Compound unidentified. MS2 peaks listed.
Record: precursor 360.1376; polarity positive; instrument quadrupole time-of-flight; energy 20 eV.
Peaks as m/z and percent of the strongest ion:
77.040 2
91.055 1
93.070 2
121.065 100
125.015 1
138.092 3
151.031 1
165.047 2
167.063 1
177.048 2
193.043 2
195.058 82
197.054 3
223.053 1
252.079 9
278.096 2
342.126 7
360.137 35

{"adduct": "[M+H]+", "fragments": "342.126 C20H21ClNO2+; 252.079 C13H15ClNO2+; 195.058 C11H12ClO+; 138.092 C8H12NO+; 121.065 C8H9O+", "formula": "C20H22ClNO3", "smiles": "O=C(N1CCCc2occc2C1)C1(c2ccc(Cl)cc2)CCOCC1"}
